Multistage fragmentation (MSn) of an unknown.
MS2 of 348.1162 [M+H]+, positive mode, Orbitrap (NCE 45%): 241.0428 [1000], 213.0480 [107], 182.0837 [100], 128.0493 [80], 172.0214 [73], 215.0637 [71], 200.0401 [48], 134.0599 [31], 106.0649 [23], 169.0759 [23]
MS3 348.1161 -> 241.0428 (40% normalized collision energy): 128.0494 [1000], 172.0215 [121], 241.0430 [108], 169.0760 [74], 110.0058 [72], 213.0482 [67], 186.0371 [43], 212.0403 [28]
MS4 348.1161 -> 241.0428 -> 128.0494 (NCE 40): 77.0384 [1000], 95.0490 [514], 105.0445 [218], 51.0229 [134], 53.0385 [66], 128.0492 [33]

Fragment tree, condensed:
C20H18N3OS+ -(C7H9N)-> C13H9N2OS+
FORMULA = C20H17N3OS
SMILES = Cc1ccccc1NC(=O)c1cc2c(C)nn(-c3ccccc3)c2s1
